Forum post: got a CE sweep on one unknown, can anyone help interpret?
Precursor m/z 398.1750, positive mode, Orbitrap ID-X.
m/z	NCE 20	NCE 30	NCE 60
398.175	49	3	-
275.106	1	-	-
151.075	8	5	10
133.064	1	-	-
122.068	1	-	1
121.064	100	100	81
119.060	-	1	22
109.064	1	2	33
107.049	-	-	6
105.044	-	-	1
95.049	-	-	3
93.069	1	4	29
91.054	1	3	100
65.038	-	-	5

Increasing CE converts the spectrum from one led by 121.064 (C8H9O+) to one led by 91.054 (C7H7+).
adduct	[M+H]+
fragments	121.064 C8H9O+; 109.064 C7H9O+; 93.069 C7H9+; 91.054 C7H7+
formula	C26H23NO3
smiles	COc1ccccc1Cn1cc(C(=O)c2ccc(C)c(C)c2)c(=O)c2ccccc21
